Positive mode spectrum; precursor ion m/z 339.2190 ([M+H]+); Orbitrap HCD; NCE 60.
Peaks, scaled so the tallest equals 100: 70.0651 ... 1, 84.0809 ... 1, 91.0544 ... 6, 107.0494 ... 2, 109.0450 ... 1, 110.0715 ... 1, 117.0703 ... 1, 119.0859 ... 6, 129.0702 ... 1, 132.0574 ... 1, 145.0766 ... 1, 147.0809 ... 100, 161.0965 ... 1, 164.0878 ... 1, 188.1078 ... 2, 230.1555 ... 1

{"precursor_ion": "C20H27N4O+", "fragments": "147.0809 C10H11O+; 119.0859 C9H11+; 91.0544 C7H7+", "formula": "C20H26N4O", "rdbe": "10", "smiles": "CN(c1ccncn1)C1CCN(CCc2ccc3c(c2)CCO3)CC1"}
